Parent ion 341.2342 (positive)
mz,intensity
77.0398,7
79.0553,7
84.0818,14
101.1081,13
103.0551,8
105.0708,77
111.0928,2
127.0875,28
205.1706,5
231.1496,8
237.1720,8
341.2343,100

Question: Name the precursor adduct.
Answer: [M+H]+
Question: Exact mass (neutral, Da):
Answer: 340.2263
Question: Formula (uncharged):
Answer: C20H28N4O
Question: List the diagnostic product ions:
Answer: 84.0818 = tetrahydropyridinium (piperidine type); 77.0398 = phenyl
Question: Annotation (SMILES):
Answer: CC(c1ccccc1)N1CCC(NC(=O)NCCn2cccc2)CC1
Question: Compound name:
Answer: 1-[1-(1-phenylethyl)piperidin-4-yl]-3-[2-(1H-pyrrol-1-yl)ethyl]urea
Question: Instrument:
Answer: Bruker timsTOF Pro 2
Question: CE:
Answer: stepped 20/40/60 eV
Question: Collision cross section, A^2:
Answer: 181.5
